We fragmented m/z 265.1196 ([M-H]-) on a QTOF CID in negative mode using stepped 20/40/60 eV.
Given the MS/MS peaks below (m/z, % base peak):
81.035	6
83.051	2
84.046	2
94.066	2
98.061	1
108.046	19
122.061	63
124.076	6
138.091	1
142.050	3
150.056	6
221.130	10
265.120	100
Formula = C13H18N2O4
Smiles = C1CC1c1nc(C)c(C(=O)NC(C(=O)O)C(C)C)o1
